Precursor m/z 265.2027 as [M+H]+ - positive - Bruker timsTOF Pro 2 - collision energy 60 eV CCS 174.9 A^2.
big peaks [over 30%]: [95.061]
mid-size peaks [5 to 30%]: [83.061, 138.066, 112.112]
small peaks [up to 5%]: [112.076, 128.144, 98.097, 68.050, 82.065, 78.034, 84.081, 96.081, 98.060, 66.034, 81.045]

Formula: C14H24N4O
Smiles: Cc1n[nH]cc1CNC(=O)N1CCC(C(C)C)CC1
Name: N-[(3-methyl-1H-pyrazol-4-yl)methyl]-4-(propan-2-yl)piperidine-1-carboxamide
